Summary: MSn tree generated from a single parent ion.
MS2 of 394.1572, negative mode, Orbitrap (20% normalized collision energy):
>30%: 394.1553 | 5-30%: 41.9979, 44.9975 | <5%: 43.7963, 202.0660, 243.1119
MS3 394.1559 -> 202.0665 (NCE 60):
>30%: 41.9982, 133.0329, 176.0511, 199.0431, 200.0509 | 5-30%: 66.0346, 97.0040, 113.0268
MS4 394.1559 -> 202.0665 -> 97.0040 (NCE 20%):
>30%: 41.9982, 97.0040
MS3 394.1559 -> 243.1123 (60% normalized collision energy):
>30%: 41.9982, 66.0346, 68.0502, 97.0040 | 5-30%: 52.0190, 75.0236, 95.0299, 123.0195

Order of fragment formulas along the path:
C22H21FN3O3- -(C8H6FNO)-> C14H15N2O2-
Ion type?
[M-H]-
Give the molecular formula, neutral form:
C22H22FN3O3
Structure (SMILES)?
Cc1ccc(CN2C(=O)NC3(CCCN(C(=O)c4cccc(F)c4)C3)C2=O)cc1
